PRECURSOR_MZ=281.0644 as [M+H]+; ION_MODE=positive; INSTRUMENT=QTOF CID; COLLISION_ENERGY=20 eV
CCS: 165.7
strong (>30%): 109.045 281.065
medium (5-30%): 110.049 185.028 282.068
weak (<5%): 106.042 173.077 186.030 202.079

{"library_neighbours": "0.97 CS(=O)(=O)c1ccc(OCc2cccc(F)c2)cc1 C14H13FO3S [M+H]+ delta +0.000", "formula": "C14H13FO3S", "fragments": "185.028 C8H9O3S+, 109.045 C7H6F+", "diagnostic_ions": "109.045 = fluorobenzyl", "smiles": "CS(=O)(=O)c1ccc(OCc2ccccc2F)cc1"}
